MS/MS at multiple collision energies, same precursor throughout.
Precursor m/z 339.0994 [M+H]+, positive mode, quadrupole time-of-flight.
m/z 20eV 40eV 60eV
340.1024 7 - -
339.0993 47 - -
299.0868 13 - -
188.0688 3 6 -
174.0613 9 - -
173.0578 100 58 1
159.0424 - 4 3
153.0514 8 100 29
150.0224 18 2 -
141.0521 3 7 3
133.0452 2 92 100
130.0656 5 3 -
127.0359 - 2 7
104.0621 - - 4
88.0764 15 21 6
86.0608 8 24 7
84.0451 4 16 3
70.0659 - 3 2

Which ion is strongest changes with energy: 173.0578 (C9H8F3+) at the low end, 133.0452 (C9H6F+) at the high end.
Fragments: 299.0868 C13H16FN2O3S+, 173.0578 C9H8F3+, 153.0514 C9H7F2+, 150.0224 C4H8NO3S+, 133.0452 C9H6F+, 88.0764 C4H10NO+, 86.0608 C4H8NO+, 84.0451 C4H6NO+
Formula: C13H17F3N2O3S
Smiles: O=S(=O)(NCCc1ccc(C(F)(F)F)cc1)N1CCOCC1
